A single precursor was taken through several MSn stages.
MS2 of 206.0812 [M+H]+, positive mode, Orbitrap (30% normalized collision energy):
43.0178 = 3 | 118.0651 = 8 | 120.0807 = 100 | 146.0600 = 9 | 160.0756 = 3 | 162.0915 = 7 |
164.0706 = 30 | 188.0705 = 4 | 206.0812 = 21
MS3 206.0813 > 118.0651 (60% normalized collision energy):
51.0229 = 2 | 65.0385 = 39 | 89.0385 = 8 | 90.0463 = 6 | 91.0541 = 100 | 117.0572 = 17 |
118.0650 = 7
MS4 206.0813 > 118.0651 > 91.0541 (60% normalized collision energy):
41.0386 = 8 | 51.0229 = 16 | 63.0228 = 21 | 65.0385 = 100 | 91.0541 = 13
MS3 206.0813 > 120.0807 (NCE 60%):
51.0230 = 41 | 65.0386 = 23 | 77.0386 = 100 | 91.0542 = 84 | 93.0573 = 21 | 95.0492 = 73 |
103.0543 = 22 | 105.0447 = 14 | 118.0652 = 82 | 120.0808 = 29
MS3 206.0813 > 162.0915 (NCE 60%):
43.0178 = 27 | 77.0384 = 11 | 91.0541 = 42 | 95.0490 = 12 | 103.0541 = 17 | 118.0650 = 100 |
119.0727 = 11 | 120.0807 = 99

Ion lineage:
C11H12NO3+ -(C3H4O3)-> C8H8N+ -(CHN)-> C7H7+
C11H12NO3+ -(C3H2O3)-> C8H10N+
C11H12NO3+ -(CO2)-> C10H12NO+
1. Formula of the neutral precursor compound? C11H11NO3
2. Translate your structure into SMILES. CC(=O)N1CCc2cc(C(=O)O)ccc21
